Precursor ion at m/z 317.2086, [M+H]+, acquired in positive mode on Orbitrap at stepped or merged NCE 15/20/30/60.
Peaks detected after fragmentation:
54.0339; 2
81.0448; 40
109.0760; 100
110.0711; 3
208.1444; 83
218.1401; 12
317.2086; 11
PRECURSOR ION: C16H25N6O+
FRAGMENTS: 208.1444 C11H18N3O+, 109.0760 C6H9N2+, 81.0448 C4H5N2+
FORMULA: C16H24N6O
RDBE: 8
SMILES: CCn1cc(CN2CC(OC)CC2c2nnc3n2CCC3)cn1
